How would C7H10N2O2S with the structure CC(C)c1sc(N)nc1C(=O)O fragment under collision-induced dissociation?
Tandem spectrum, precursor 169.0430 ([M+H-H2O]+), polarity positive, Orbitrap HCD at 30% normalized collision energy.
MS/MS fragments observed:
strong (>30%): 141.0477
medium (5-30%): 65.0383 82.0648 99.0260 114.0369
weak (<5%): 78.0130
